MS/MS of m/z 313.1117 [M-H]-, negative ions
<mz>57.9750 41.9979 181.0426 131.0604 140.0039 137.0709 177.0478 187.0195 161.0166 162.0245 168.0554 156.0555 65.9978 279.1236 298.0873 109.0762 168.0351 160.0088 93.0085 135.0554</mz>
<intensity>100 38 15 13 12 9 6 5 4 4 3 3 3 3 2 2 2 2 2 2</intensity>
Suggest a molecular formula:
C16H18N4OS
Note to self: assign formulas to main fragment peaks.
181.0426 C8H9N2OS-, 177.0478 C9H9N2S-, 162.0245 C8H6N2S-, 161.0166 C8H5N2S-, 140.0039 C5H4N2OS-, 137.0709 C7H9N2O-, 131.0604 C8H7N2-, 41.9979 CNO-
Assign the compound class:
Organoheterocyclic compounds / Benzimidazoles
Q: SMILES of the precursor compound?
[nH]1c(CCC)cc(=O)nc1SCc1nc2ccccc2n1C
Which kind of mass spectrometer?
Orbitrap ID-X
Which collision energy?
60% (normalized)
